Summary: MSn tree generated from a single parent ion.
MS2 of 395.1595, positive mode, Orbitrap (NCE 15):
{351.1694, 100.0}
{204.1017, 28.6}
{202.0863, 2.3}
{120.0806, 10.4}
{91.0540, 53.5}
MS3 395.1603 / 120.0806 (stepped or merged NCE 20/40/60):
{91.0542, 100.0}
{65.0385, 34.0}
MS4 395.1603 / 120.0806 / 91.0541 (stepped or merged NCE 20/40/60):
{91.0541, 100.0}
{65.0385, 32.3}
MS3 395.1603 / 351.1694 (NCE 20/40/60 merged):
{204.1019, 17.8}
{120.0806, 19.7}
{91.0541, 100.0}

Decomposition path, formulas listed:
C22H23N2O5+, minus C14H13NO5 gives C8H10N+, minus CH3N gives C7H7+
C22H23N2O5+, minus CO2 gives C21H23N2O3+
Adduct: [M+H]+
Formula: C22H22N2O5
Smiles: O=C(NCC(=O)N1CCC2(CC1)OC(=O)c1ccccc12)OCc1ccccc1
